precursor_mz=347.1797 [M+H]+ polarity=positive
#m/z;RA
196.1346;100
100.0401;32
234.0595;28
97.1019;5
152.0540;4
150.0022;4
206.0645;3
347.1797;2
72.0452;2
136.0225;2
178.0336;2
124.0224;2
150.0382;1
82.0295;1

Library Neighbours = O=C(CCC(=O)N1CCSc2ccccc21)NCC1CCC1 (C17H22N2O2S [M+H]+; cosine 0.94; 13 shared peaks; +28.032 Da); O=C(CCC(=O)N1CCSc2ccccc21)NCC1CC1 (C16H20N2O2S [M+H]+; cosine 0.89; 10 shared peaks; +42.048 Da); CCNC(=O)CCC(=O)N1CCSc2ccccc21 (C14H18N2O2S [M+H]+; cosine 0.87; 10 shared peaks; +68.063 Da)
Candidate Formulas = C9H27FN8OS2 (-2.6 ppm), C18H31ClO2S (-2.6 ppm), C19H26N2O2S (+2.7 ppm), C11H22N8O5 (+3.2 ppm), C17H28FO4P (+4.3 ppm); 55 CHNOPSFCl formulas within 10 ppm
Formula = C19H26N2O2S
Smiles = CCC1(CNC(=O)CCC(=O)N2CCSc3ccccc32)CCC1
Name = 4-(3,4-dihydro-2H-1,4-benzothiazin-4-yl)-N-[(1-ethylcyclobutyl)methyl]-4-oxobutanamide
Instrument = Bruker timsTOF Pro 2
Collision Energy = stepped 20/40/60 eV
Ccs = 190.4
